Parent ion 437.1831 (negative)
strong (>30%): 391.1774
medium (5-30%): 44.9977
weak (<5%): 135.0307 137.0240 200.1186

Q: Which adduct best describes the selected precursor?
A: [M+HCOO]-
Q: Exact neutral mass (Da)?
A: 392.1848
Q: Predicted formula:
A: C22H24N4O3
Q: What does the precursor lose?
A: CH2O2 (formic acid from the adduct) to 391.1774
Q: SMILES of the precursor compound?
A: COc1cccc(C(=O)NCC(=O)N2CCC(c3c[nH]c4ncccc34)CC2)c1
Q: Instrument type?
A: Orbitrap ID-X
Q: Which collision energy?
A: NCE 20
